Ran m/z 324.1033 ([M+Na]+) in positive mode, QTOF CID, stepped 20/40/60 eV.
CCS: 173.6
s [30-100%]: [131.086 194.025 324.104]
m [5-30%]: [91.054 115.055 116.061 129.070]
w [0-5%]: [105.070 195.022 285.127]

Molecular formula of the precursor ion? C17H19NNaO2S+
Exercise: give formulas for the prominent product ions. 194.025 C7H9NNaO2S+; 131.086 C10H11+; 129.070 C10H9+; 116.061 C9H8+; 115.055 C9H7+; 91.054 C7H7+
The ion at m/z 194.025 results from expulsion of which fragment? C10H10
What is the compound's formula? C17H19NO2S
Count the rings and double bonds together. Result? 9
SMILES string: Cc1ccc(S(=O)(=O)NC2CCc3cc(C)ccc32)cc1
